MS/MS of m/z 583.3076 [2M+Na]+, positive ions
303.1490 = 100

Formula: C15H21FN2O2
Instrument: Bruker timsTOF Pro 2
Collision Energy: 40 eV
Ccs: 252.3
